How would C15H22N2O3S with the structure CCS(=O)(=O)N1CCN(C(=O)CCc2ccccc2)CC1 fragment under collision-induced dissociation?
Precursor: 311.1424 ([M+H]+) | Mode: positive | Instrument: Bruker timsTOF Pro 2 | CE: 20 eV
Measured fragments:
105.070 / 27 "C8H9+"; 133.066 / 6 "C9H9O+"; 179.085 / 100; 181.081 / 5; 311.143 / 16 "C15H23N2O3S+"
CCS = 167.3
